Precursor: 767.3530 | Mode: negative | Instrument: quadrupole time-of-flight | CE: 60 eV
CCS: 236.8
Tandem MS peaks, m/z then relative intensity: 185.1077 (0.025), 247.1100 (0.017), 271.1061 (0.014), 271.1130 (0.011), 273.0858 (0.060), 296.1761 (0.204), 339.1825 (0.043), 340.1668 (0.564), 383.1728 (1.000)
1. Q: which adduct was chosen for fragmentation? [2M-H]-
2. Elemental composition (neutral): C20H24N4O4
3. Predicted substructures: carboxylic acid; amide; benzene ring; piperidine; pyrazole
4. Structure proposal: CCCc1cc(C(=O)Nc2ccc(C(=O)N3CCC(C(=O)O)CC3)cc2)[nH]n1
